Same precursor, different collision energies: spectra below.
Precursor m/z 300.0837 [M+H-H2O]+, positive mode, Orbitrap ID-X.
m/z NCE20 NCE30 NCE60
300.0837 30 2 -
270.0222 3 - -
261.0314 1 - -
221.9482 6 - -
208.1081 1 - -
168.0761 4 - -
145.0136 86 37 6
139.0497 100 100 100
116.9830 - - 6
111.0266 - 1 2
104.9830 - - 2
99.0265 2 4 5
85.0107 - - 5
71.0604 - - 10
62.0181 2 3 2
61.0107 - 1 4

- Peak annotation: 145.0136 C6H9S2+, 139.0497 C6H7N2O2+
- Give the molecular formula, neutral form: C12H19N3O3S2
- Resolved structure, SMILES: COc1nn(C)cc1C(=O)NCC1(O)CSCCSC1
